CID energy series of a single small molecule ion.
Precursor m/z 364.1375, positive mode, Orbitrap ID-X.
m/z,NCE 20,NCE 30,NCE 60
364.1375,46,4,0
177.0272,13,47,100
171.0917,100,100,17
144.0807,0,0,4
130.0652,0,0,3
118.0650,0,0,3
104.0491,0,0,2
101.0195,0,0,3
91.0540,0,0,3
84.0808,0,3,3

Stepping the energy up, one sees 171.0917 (C11H11N2+) lose its lead to 177.0272 (C6H4F3N2O+).
1. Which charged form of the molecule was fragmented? [M+H]+
2. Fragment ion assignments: 177.0272 C6H4F3N2O+, 171.0917 C11H11N2+
3. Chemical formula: C17H16F3N5O
4. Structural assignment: Cn1cc(C(=O)NCCc2ccn(-c3ccccc3)n2)c(C(F)(F)F)n1
